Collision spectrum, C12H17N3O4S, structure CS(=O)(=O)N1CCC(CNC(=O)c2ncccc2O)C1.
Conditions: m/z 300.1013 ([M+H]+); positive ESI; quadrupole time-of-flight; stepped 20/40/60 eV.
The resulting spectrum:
82.066	4	C5H8N+
84.081	20	C5H10N+
94.029	45	C5H4NO+
108.012	5	C2H6NO2S+
122.024	15	C6H4NO2+
135.056	5	C7H7N2O+
151.051	3	C7H7N2O2+
160.043	4	C6H10NO2S+
162.059	26	C6H12NO2S+
179.085	27	C6H15N2O2S+
282.091	3	C12H16N3O3S+
300.102	100	C12H18N3O4S+
CCS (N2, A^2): 159.6
